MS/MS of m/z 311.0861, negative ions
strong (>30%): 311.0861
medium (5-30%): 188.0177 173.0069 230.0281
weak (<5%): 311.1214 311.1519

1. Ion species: [M-H]-
2. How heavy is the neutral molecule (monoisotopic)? 312.0944
3. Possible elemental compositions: C17H13F5 (-1.2 ppm), C6H16ClF3N6O3 (+3.0 ppm), C14H17FN2O3S (-3.3 ppm), C12H11F3N6O (-4.1 ppm); 29 CHNOPSFCl formulas within 5 ppm
4. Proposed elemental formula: C14H17FN2O3S
5. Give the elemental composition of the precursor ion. C14H16FN2O3S-
6. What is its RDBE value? 7
7. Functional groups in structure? alcohol; sulfonamide; benzene ring; aryl fluoride
8. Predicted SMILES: c1ccn(C)c1C(O)CNS(=O)(=O)c1ccc(F)cc1C
9. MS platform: Orbitrap ID-X
10. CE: NCE 20
